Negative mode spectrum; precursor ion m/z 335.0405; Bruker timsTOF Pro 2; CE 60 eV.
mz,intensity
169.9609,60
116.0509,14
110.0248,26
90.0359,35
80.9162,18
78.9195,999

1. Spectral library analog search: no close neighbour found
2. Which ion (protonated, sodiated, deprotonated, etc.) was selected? [M-H]-
3. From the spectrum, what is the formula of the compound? C15H17BrN2O2
4. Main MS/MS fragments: 169.9609 C6H5BrN-; 90.0359 C6H4N-; 78.9195 Br-
5. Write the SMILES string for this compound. O=C(CNC(=O)C1CC=CCC1)Nc1ccccc1Br
